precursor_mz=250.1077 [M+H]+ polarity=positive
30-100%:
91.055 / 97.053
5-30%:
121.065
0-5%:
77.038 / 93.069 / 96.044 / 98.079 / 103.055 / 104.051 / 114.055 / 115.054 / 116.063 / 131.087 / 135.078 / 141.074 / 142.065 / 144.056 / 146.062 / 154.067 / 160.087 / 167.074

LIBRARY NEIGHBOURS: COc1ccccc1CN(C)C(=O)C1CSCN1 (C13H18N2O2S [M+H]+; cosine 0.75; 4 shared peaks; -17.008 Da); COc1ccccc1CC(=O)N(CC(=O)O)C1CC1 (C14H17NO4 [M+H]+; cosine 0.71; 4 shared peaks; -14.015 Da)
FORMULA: C13H15NO4
FRAGMENTS: 121.065 C8H9O+, 104.051 C7H6N+, 97.053 C5H7NO+, 93.069 C7H9+, 91.055 C7H7+
GROUPS: carboxylic acid, amide, benzene ring
SMILES: Cc1ccccc1OCC(=O)NC1(C(=O)O)CC1
INSTRUMENT: Bruker timsTOF Pro 2
COLLISION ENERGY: 40 eV
